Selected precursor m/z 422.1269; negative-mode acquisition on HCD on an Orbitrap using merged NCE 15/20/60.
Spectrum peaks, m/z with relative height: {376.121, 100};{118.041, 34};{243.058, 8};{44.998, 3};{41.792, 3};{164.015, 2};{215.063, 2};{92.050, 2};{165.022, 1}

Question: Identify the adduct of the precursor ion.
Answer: [M+HCOO]-
Question: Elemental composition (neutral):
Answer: C20H16FN5O2
Question: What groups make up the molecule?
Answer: amide, benzene ring, pyridine, aryl fluoride
Question: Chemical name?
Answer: 2-(1H-1,2,3-benzotriazol-1-yl)-N-{[3-fluoro-4-(pyridin-3-yloxy)phenyl]methyl}acetamide
Question: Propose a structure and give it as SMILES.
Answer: O=C(Cn1nnc2ccccc21)NCc1ccc(Oc2cccnc2)c(F)c1
